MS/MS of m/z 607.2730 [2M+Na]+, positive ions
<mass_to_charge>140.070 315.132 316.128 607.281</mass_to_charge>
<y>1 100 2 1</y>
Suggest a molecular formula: C15H20N2O4. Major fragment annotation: 315.132 C15H20N2NaO4+. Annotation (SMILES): CCOC(=O)c1ccc(C(=O)NCC2CCCOC2)nc1. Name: ethyl 6-{[(oxan-3-yl)methyl]carbamoyl}pyridine-3-carboxylate. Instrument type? Bruker timsTOF Pro 2. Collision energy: 20 eV. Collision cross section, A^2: 247.0.
